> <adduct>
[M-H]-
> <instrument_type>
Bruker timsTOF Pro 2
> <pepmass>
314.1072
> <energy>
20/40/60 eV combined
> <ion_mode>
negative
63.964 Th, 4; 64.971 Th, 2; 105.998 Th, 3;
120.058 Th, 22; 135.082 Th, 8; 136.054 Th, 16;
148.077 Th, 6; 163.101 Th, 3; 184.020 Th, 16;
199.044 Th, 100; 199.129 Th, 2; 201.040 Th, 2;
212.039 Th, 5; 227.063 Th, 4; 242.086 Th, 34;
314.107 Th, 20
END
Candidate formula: C14H21NO5S
Peak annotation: 242.086 C11H16NO3S-, 199.044 C9H11O3S-, 120.058 C8H8O-
Proposed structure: c1c(S(=O)(=O)N(CC)C(C)C(=O)O)cc(C)c(OC)c1C
